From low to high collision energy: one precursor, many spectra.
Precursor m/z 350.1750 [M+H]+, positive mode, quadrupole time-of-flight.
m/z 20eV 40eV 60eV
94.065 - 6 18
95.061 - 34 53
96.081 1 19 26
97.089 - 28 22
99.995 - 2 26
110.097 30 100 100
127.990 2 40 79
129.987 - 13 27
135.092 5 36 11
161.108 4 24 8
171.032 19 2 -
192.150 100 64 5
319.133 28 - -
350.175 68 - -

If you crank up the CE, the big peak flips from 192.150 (C11H18N3+) to 110.097 (C7H12N+).
Note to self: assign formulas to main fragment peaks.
319.133 C16H20ClN4O+; 192.150 C11H18N3+; 171.032 C7H8ClN2O+; 161.108 C10H13N2+; 135.092 C8H11N2+; 127.990 C5H3ClNO+; 110.097 C7H12N+; 99.995 C4H3ClN+
Best-fit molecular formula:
C17H24ClN5O
Structure, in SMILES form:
CN(CC1CCCN(C)C1c1ccnn1C)C(=O)c1cc(Cl)c[nH]1
